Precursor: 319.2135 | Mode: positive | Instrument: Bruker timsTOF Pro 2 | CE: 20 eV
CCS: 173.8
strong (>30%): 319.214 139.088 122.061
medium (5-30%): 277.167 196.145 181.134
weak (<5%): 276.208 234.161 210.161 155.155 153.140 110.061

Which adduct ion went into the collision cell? [M+H]+
Neutral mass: 318.2056
Deduce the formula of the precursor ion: C17H27N4O2+
Neutral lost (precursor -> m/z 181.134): C7H10N2O
Deduce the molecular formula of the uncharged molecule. C17H26N4O2
Determine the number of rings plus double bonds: 7
What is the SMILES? CC1CC(N2CCCC2)CN1C(=O)NCc1cnc(C2CC2)o1
Known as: N-[(2-cyclopropyl-1,3-oxazol-5-yl)methyl]-5'-methyl-[1,3'-bipyrrolidine]-1'-carboxamide
